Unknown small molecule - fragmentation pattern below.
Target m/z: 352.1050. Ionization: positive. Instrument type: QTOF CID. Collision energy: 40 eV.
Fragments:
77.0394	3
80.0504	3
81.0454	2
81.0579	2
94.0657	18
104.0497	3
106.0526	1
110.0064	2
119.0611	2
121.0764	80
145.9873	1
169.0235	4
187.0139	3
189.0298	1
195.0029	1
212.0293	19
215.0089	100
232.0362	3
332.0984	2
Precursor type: [M+H]+. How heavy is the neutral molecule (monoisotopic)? 351.0965. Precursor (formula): C15H16F2N5OS+. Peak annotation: 215.0089 C8H5F2N2OS+, 212.0293 C8H7FN3OS+, 187.0139 C7H5F2N2S+, 169.0235 C7H6FN2S+, 121.0764 C7H9N2+, 94.0657 C6H8N+. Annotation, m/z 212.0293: C8H7FN3OS+. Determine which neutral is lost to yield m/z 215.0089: C7H11N3. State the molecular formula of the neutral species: C15H15F2N5OS. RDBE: 10. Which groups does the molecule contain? amide, thiophene, pyrazole. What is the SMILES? Cn1nc(C(F)F)c2cc(C(=O)NC3CCc4[nH]ncc4C3)sc21. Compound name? 3-(difluoromethyl)-1-methyl-N-(4,5,6,7-tetrahydro-1H-indazol-5-yl)-1H-thieno[2,3-c]pyrazole-5-carboxamide.
